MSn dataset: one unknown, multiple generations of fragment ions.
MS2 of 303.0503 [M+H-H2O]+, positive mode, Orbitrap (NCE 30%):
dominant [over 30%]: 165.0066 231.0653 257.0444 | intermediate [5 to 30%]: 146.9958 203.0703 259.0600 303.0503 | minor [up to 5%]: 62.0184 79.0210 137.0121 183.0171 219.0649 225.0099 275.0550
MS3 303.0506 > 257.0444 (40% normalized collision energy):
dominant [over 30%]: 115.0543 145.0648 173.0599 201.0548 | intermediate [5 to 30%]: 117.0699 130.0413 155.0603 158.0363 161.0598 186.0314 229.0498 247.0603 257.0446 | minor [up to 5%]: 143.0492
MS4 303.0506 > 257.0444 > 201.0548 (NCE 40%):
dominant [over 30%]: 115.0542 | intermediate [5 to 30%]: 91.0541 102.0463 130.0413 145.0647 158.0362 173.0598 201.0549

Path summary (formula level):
C15H11O7+ -(CH2O2)-> C14H9O5+ -(C2O2)-> C12H9O3+
FORMULA: C15H12O8
CLASS: Benzoic acids and derivatives
NAME: alternarian acid
SMILES: COc1cc(O)c(C(=O)O)c(-c2c(C)cc(C(=O)O)oc2=O)c1
MAIN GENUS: Alternaria
